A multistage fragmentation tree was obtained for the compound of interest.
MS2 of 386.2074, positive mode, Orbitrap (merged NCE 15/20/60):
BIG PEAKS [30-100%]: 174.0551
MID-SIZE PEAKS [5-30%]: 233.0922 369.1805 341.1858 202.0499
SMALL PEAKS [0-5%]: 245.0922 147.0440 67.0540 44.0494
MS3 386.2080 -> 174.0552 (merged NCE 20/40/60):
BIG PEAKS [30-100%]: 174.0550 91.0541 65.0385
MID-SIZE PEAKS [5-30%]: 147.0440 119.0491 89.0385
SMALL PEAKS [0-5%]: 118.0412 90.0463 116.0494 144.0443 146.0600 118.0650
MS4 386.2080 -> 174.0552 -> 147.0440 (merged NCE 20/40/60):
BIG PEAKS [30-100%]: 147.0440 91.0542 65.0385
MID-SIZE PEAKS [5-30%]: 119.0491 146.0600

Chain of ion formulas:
C21H28N3O4+ -(C11H20N2O2)-> C10H8NO2+ -(CHN)-> C9H7O2+
Q: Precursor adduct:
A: [M+H]+
Q: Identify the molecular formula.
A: C21H27N3O4
Q: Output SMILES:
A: C1CCCC(CCN(CC(N)=O)C(=O)CN2C(=O)c3ccc(C)cc3C2=O)C1
